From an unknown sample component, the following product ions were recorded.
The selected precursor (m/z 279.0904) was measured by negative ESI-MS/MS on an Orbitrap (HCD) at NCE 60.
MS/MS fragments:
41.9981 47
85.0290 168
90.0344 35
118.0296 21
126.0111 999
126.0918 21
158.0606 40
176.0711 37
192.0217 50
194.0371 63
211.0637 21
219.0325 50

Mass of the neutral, [M-H]- basis: 279.0904 + 1.0073 = 280.0977 Da
Candidates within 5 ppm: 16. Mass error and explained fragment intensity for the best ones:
C13H17N2O3P 0.0 ppm, 100%
C14H17ClN2O2 -0.6 ppm, 100%
C12H13FN4O3 +1.8 ppm, 100%
C9H14F2N4O4 -2.3 ppm, 87%
C7H14ClFN8O +4.9 ppm, 88%
Candidates C14H17ClN2O2 and C13H17N2O3P explain the spectrum equally; C14H17ClN2O2 is correct (-0.6 ppm, RDBE 7).
Given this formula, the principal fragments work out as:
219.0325 C11H8ClN2O-, loss of C3H8O
194.0371 C10H9ClNO-, loss of C4H7NO
192.0217 C10H7ClNO-, loss of C4H9NO
158.0606 C10H8NO-, loss of C4H8ClNO
126.0111 C6H5ClN-, loss of C8H11NO2
90.0344 C6H4N-, loss of C8H12ClNO2
41.9981 CNO-, loss of C13H16ClNO; cyanate
Structural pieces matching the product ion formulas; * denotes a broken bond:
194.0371 *c1ccc(Cl)cc1NC(=O)C1CC1
192.0217 *c1ccc(Cl)cc1NC(=O)C1CC1
158.0606 *c1ccc(*)c(NC(=O)C2CC2)c1
126.0111 *Nc1cc(Cl)ccc1*
Correct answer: CC(C)NC(=O)c1ccc(Cl)cc1NC(=O)C1CC1 with formula C14H17ClN2O2
